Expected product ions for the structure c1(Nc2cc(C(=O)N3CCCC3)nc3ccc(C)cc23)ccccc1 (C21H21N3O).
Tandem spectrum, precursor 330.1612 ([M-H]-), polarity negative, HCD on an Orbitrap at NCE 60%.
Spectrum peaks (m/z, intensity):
233.1080 100
231.0924 83
330.1611 70
274.1345 11
328.1454 11
92.0501 10
232.1005 5
65.0393 4
302.1659 4
157.0767 4
261.1035 3
